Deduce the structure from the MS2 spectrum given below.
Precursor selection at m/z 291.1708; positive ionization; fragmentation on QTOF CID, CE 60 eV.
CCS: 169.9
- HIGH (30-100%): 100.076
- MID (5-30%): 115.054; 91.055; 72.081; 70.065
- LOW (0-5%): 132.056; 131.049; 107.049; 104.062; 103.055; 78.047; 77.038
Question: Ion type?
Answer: [M+H]+
Question: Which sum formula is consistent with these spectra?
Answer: C16H22N2O3
Question: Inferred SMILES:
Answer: COc1cccc(C2(NC(=O)CN3CCOCC3)CC2)c1
